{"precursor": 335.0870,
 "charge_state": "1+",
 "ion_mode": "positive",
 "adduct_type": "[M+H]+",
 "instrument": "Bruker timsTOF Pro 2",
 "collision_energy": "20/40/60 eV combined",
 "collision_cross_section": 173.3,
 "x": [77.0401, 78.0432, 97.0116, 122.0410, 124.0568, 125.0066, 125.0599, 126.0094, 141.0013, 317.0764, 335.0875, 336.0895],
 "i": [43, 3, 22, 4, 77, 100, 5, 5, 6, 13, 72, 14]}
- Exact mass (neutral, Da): 334.0787
- What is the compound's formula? C16H15FN2O3S
- Product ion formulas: 317.0764 C16H14FN2O2S+; 124.0568 C7H7FN+; 122.0410 C7H5FN+
- Please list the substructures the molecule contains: lactam, sulfonamide, benzene ring, aryl fluoride
- Give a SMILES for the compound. c1cccc(S(=O)(=O)NC2CCN(c3ccccc3F)C2=O)c1
